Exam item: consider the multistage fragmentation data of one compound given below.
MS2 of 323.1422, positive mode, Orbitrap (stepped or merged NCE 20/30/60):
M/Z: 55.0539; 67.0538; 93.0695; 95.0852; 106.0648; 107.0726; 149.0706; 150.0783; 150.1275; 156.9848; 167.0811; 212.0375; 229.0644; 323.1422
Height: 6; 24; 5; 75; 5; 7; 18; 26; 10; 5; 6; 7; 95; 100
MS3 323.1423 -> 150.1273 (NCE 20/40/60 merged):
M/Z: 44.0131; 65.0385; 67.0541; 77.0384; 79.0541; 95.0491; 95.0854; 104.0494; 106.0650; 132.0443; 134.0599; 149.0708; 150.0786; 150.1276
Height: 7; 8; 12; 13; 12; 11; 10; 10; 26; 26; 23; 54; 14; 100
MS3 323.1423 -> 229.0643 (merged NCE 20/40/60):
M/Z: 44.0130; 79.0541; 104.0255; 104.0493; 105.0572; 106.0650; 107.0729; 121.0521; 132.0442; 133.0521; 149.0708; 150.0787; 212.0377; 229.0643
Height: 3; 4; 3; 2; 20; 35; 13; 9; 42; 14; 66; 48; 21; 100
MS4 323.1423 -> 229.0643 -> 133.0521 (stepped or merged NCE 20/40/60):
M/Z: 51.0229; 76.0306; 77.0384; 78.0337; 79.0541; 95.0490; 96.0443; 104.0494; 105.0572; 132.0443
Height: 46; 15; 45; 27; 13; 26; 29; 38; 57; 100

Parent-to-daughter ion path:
C16H23N2O3S+ -(C7H10)-> C9H13N2O3S+ -(CH6NO2S)-> C8H7NO+
adduct	[M+H]+
formula	C16H22N2O3S
smiles	CN(c1ccc(C(=O)NC2CC3CCC2C3)cc1)S(C)(=O)=O
